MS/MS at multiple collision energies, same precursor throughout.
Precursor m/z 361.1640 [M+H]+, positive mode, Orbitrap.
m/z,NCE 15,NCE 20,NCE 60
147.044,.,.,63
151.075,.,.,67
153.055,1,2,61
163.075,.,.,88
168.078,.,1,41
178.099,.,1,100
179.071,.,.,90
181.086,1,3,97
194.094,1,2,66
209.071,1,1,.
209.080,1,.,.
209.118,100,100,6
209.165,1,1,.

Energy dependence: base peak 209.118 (C12H17O3+) at low CE -> 178.099 (C11H14O2+) at high CE.
{"fragments": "209.118 C12H17O3+; 194.094 C11H14O3+; 181.086 C10H13O3+; 179.071 C10H11O3+; 178.099 C11H14O2+; 168.078 C9H12O3+; 163.075 C10H11O2+; 153.055 C8H9O3+", "formula": "C20H24O6", "smiles": "COc1cc(C=O)ccc1OC(C)Cc1cc(OC)c(OC)c(OC)c1"}
